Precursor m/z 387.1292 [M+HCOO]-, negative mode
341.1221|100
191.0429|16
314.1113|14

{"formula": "C15H17F3N4O2", "precursor_ion": "C16H18F3N4O4-", "neutral_losses": "CH2O2 (formic acid from the adduct) to 341.1221", "smiles": "CC(C(=O)NC1(C#N)CCCCC1)n1nc(C(F)(F)F)ccc1=O", "name": "N-(1-cyanocyclohexyl)-2-[6-oxo-3-(trifluoromethyl)-1,6-dihydropyridazin-1-yl]propanamide", "instrument": "Orbitrap ID-X", "collision_energy": "NCE 15%"}
